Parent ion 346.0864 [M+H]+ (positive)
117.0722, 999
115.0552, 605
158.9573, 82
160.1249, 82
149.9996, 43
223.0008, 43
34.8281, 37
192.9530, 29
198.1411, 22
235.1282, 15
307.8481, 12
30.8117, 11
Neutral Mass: 345.0783
Formula: C16H15N3O4S
Precursor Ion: C16H16N3O4S+
Groups: sulfonamide; benzene ring; furan
Name: rac-(1R,2S)-N-{[5-(furan-2-yl)-1,2,4-oxadiazol-3-yl]methyl}-2-phenylcyclopropane-1-sulfonamide
Smiles: c1ccccc1C1CC1S(=O)(=O)NCc1noc(-c2ccco2)n1
Instrument: Bruker timsTOF Pro 2
Collision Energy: stepped 20/40/60 eV
Ccs: 259.2
